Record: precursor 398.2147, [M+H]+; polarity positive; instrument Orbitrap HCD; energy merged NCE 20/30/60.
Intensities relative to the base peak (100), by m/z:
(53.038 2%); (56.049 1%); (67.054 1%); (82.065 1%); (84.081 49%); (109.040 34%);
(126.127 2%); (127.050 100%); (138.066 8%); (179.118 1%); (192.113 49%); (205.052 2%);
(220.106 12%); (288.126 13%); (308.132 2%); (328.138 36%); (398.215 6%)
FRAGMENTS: 328.138 C14H17F3N5O+; 192.113 C10H14N3O+; 84.081 C5H10N+
FORMULA: C19H26F3N5O
GROUPS: amide, piperidine, pyrazole, trifluoromethyl
SMILES: CCC(CC)n1nc(C)cc1C(=O)N1CCCC(n2ccc(C(F)(F)F)n2)C1
